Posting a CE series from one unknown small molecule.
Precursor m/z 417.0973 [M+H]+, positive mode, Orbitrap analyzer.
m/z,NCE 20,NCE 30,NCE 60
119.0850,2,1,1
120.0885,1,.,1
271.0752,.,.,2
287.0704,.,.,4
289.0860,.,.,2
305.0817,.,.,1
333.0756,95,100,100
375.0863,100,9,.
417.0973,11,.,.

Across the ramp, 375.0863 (C22H15O6+) is the base peak at the low end and 333.0756 (C20H13O5+) at the high end.
fragments: 375.0863 C22H15O6+, 333.0756 C20H13O5+
formula: C24H16O7
smiles: CC(=O)Oc1ccc2c(c1)Oc1cc(OC(C)=O)ccc1C21OC(=O)c2ccccc21
name: Fluorescein diacetate
